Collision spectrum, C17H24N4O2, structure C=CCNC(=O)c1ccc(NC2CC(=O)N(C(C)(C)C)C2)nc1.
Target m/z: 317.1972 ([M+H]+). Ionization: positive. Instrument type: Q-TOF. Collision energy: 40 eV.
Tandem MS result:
84.045  100 C4H6NO+, 93.045  2 C5H5N2+, 94.053  3 C5H6N2+, 95.061  2 C5H7N2+, 121.040  28 C6H5N2O+, 123.056  13 C6H7N2O+, 140.107  6 C8H14NO+, 149.059  5, 161.071  3 C9H9N2O+, 178.098  63 C9H12N3O+, 202.098  4 C11H12N3O+.
